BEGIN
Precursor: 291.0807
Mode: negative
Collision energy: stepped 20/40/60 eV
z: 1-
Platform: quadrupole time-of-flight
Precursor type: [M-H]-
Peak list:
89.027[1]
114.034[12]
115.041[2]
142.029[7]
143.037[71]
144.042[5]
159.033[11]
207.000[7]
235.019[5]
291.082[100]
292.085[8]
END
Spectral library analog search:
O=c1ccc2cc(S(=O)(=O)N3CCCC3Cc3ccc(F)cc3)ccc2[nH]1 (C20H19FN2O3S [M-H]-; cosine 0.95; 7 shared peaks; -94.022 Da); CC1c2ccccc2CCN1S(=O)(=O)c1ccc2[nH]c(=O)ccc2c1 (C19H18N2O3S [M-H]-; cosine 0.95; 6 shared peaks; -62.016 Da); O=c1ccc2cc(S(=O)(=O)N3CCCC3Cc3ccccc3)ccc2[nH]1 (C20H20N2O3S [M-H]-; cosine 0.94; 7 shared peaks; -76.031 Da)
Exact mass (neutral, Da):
292.0882
Which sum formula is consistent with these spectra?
C14H16N2O3S
Can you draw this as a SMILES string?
CCC1CN(S(=O)(=O)c2ccc3[nH]c(=O)ccc3c2)C1
